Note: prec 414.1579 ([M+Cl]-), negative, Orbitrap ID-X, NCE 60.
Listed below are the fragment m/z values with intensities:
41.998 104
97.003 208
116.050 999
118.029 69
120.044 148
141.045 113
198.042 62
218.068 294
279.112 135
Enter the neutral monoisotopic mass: 379.1896. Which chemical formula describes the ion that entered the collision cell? C22H25ClN3O3-. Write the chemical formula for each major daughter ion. 198.042 C11H6N2O2-; 141.045 C9H5N2-; 120.044 C7H6NO-; 118.029 C7H4NO-; 116.050 C8H6N-; 41.998 CNO-. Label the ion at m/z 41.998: CNO-. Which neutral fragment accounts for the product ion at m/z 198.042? C11H19ClNO. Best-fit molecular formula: C22H25N3O3. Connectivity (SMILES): COc1ccc(CNC(=O)C(NC(=O)c2cc3ccccc3[nH]2)C(C)C)cc1. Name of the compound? EiM08-08769.
